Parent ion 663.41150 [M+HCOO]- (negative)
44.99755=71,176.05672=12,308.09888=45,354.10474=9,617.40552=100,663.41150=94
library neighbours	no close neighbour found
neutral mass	618.4132
formula	C36H58O8
precursor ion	C37H59O10-
fragments	617.40552 C36H57O8-, 44.99755 CHO2-
np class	Terpenoids > Triterpenoids
groups	alcohol; glycoside
name	Prosapogenin D
smiles	CC1OC(OC2CCC3(C)C(CCC4(C)C3C=CC3=C5CC(C)(C)CCC5(CO)C(O)CC34C)C2(C)CO)C(O)C(O)C1O
main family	Apiaceae
instrument	Orbitrap ID-X
collision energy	NCE 20
